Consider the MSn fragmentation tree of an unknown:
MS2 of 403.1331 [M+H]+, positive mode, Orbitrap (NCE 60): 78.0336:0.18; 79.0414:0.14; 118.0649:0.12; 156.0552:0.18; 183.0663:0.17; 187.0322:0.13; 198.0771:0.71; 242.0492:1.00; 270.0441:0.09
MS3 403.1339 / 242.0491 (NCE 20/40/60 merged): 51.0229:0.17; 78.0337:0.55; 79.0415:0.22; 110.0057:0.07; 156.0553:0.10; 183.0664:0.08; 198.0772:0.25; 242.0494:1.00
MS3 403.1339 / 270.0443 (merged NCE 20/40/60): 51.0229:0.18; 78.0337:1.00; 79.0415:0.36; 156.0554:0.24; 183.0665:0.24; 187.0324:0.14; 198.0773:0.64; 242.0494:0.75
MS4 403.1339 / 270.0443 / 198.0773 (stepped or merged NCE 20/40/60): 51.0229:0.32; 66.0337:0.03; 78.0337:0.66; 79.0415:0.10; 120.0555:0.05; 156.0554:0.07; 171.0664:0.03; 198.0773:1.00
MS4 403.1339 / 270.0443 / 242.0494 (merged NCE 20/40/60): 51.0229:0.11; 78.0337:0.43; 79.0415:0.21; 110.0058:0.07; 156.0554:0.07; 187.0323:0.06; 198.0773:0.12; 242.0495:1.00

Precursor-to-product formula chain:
C21H19N6OS+, minus C10H11NO gives C11H8N5S+
C21H19N6OS+, minus C9H11N gives C12H8N5OS+, minus C2OS gives C10H8N5+
C21H19N6OS+, minus C9H11N gives C12H8N5OS+, minus CO gives C11H8N5S+
1. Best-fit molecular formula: C21H18N6OS
2. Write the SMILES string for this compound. c12ccccc1CCCN2C(=O)CSc1nnc2ccc(-c3cccnc3)nn12
